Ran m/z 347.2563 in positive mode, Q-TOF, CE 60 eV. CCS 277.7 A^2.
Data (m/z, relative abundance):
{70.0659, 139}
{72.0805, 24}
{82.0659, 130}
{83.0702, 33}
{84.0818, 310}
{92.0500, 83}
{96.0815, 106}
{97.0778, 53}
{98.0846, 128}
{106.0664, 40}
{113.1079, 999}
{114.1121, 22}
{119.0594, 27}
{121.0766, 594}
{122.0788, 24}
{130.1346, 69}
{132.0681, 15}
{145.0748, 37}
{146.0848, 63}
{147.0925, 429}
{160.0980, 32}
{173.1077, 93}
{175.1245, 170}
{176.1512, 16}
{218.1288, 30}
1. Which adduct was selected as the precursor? [M+H]+
2. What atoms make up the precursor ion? C18H31N6O+
3. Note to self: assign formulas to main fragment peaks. 147.0925 C9H11N2+, 121.0766 C7H9N2+, 113.1079 C6H13N2+
4. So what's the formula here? C18H30N6O
5. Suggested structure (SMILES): Cc1ccc(N2CCC(NC(=O)N3CCN(C)CC3CN)CC2)nc1
